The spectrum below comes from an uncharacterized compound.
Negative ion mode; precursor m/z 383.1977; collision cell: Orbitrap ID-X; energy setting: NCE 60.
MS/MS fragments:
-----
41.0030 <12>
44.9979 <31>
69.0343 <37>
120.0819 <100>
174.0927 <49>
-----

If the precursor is [M+HCOO]-, then M = 383.1977 - 44.9982 = 338.1995 Da.
Taking C21H26N2O2 from the 14 candidates at 5 ppm (+0.2 ppm error, RDBE 10).
Main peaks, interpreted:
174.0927 C11H12NO-, loss of C11H15NO3
120.0819 C8H10N-, loss of C14H17NO4
69.0343 C4H5O-, loss of C18H22N2O3
41.0030 C2HO-, loss of C20H26N2O3
Spectrum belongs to N,N'-bis(3,4-dimethylphenyl)pentanediamide (C21H26N2O2); structure given as Cc1ccc(NC(=O)CCCC(=O)Nc2ccc(C)c(C)c2)cc1C.
